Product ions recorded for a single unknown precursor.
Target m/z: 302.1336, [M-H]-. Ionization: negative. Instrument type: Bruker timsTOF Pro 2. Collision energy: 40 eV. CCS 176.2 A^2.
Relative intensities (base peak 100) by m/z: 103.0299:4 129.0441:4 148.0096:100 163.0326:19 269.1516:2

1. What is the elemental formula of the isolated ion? C16H20N3OS-
2. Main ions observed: 163.0326 C8H7N2S-, 148.0096 C7H4N2S-, 103.0299 C6H3N2-
3. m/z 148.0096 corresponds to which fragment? C7H4N2S-
4. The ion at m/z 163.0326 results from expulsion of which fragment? C8H13NO
5. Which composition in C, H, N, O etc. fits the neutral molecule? C16H21N3OS
6. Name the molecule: 2-[(4-cyanopyridin-2-yl)sulfanyl]-N-(2-methylcyclohexyl)propanamide
7. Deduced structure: CC(Sc1cc(C#N)ccn1)C(=O)NC1CCCCC1C
